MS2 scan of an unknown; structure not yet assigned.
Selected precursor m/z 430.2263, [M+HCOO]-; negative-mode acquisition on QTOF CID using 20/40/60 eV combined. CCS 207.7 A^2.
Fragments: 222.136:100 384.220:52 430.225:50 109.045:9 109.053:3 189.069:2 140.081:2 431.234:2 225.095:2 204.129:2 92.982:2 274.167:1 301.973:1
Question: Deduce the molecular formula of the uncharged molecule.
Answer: C21H28FN5O
Question: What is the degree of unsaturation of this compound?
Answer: 10
Question: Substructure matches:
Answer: aniline nitrogen, urea, benzene ring, piperidine, pyrazole, aryl fluoride
Question: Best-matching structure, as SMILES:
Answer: Cn1cc(N2CCCC(NC(=O)NC3(Cc4cccc(F)c4)CCC3)C2)cn1
